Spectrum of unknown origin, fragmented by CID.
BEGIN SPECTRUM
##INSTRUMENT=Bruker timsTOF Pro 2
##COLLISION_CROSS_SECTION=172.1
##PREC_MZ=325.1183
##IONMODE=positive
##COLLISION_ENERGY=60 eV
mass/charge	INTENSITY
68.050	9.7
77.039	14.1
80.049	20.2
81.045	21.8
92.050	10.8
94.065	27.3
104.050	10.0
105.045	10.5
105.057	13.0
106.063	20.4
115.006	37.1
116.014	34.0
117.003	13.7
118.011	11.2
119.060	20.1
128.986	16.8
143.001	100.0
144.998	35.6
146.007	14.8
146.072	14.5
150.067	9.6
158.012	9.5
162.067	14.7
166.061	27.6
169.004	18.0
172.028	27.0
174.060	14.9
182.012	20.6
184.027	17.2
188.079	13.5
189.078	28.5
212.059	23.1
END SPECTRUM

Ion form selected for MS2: [M+H]+. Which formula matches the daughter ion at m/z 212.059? C9H11ClN3O+. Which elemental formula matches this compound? C13H17ClN6O2. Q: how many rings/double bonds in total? 8. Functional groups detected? methoxy; aniline nitrogen; pyrrolidine; pyrimidine; aryl chloride. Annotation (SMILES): COc1ncc(Cl)c(N2CC(OC)C(c3cn(C)nn3)C2)n1.
